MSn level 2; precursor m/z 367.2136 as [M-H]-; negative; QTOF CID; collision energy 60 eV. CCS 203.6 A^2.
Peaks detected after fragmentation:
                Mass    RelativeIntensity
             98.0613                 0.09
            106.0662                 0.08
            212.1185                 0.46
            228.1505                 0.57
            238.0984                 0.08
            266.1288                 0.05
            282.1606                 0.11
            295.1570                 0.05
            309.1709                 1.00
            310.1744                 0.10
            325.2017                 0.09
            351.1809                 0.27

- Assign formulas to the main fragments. 309.1709 C18H21N4O-, 228.1505 C14H18N3-, 212.1185 C13H14N3-
- The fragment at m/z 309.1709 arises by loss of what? C3H6O
- Predicted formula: C21H28N4O2
- Count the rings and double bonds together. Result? 10
- Suggested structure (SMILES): CC(C)(C)c1cc(NC(=O)C2CCN(C(C)=O)C2)n(-c2cccc(C)c2)n1
